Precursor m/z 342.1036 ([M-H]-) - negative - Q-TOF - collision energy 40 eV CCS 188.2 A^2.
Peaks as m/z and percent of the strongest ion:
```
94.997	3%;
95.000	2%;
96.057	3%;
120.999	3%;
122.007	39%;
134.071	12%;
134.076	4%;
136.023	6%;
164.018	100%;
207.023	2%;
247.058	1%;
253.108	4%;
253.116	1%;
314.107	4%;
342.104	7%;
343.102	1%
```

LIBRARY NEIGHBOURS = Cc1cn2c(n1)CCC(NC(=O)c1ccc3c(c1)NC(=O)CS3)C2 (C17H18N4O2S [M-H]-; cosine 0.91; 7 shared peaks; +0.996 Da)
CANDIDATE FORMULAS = C16H17N5O2S (+1.7 ppm), C21H14FN3O (-3.5 ppm), C15H21NO6S (+5.6 ppm); 71 CHNOPSFCl formulas within 10 ppm
FORMULA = C16H17N5O2S
GROUPS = amide, lactam, thioether, benzene ring
SMILES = Cc1nnc2n1CC(NC(=O)c1ccc3c(c1)NC(=O)CS3)CC2
